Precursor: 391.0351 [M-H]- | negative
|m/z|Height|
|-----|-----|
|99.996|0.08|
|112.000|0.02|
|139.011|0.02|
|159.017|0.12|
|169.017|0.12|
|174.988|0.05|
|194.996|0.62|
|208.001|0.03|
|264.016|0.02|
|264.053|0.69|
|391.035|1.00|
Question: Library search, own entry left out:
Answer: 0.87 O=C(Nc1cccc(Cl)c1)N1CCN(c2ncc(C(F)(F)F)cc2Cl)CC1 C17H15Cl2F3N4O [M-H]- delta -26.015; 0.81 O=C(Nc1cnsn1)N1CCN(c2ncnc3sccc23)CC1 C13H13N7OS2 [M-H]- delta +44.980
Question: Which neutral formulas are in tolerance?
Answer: C15H13Cl2F3N4O (+1.3 ppm), C15H9F5N2O5 (-2.0 ppm), C14H15F6O2PS (-2.8 ppm); 234 CHNOPSFCl formulas within 10 ppm
Question: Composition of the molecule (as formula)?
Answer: C15H13Cl2F3N4O
Question: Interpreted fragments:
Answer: 264.053 C10H10ClF3N3-; 174.988 C6H2ClF2N2-; 169.017 C7H6ClN2O-; 159.017 C6H2F3N2-; 99.996 C4H3ClN-
Question: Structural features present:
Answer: amide; pyridine; piperazine; trifluoromethyl; aryl chloride
Question: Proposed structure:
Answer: O=C(c1cc(Cl)c[nH]1)N1CCN(c2ncc(C(F)(F)F)cc2Cl)CC1
Question: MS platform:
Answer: Bruker timsTOF Pro 2
Question: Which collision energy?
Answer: stepped 20/40/60 eV
Question: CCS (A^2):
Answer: 189.1
